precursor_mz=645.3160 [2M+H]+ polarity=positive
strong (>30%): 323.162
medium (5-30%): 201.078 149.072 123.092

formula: C17H18N6O
fragments: 323.162 C17H19N6O+; 201.078 C10H9N4O+; 149.072 C8H9N2O+; 123.092 C7H11N2+
groups: amide, benzene ring, pyrazole
smiles: Cn1cnnc1-c1cccc(NC(=O)c2cnn3c2CCCC3)c1
name: N-[3-(4-methyl-4H-1,2,4-triazol-3-yl)phenyl]-4H,5H,6H,7H-pyrazolo[1,5-a]pyridine-3-carboxamide
instrument: Bruker timsTOF Pro 2
collision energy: 60 eV
ccs: 248.9
